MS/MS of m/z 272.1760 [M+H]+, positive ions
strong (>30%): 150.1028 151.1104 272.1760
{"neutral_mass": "271.1685", "candidate_formulas": "C8H23ClFN7 (-0.1 ppm), C16H21N3O (+1.0 ppm), C13H22FN3O2 (-3.3 ppm)", "formula": "C16H21N3O", "fragments": "151.1104 C8H13N3+; 150.1028 C8H12N3+", "smiles": "Cc1cccc(OC(C)c2nnc3n2CCCC3)c1C", "instrument": "Orbitrap ID-X", "collision_energy": "20% (normalized)"}
